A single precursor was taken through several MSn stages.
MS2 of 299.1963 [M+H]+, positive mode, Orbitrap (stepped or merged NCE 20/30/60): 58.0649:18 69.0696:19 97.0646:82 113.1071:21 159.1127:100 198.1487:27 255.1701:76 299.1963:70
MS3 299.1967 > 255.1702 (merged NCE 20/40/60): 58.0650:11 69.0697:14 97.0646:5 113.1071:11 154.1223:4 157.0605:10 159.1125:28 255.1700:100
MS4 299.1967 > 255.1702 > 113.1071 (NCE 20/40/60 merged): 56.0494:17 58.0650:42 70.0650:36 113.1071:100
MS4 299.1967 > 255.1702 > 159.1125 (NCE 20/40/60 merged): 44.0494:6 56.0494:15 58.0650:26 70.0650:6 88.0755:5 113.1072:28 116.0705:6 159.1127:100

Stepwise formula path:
C15H27N2O4+ -(C2H4O)-> C13H23N2O3+ -(C7H10O3)-> C6H13N2+
C15H27N2O4+ -(C2H4O)-> C13H23N2O3+ -(C6H8O)-> C7H15N2O2+
Question: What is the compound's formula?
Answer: C15H26N2O4
Question: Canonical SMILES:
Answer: C1(C)C(C)OC(C)C1C(=O)N1CCCN(CC(=O)O)CC1
